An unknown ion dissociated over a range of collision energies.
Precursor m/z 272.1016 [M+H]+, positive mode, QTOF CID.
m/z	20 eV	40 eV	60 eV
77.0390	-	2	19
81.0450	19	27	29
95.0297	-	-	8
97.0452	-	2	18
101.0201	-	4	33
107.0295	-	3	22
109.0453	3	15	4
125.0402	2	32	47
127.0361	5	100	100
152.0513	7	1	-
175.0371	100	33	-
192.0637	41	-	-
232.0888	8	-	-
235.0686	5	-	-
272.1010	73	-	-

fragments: 192.0637 C8H9F3NO+; 175.0371 C8H6F3O+; 125.0402 C7H6FO+; 109.0453 C7H6F+; 107.0295 C7H4F+; 97.0452 C6H6F+; 81.0450 C4H5N2+; 77.0390 C6H5+
formula: C12H12F3N3O
smiles: Fc1cccc(OC(F)F)c1CNCc1cc[nH]n1
